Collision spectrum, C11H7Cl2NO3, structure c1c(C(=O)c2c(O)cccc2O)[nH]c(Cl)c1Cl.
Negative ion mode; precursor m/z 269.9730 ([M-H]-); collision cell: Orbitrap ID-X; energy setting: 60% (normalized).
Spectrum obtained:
>30%:
91.018 [C6H3O-], 109.029 [C6H5O2-], 133.956 [C4H2Cl2N-]
5-30%:
41.003, 65.039 [C5H5-], 67.018, 135.008 [C7H3O3-]
<5%:
233.996 [C11H5ClNO3-]
